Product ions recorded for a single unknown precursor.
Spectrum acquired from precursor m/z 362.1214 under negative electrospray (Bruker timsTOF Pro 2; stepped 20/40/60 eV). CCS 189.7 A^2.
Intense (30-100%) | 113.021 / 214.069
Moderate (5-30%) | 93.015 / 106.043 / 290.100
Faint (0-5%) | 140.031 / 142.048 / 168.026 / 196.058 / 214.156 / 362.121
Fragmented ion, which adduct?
[M-H]-
Determine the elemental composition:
C19H19F2NO4
2D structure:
COc1ccc(CC(=O)N(CCC(=O)O)Cc2ccc(F)c(F)c2)cc1
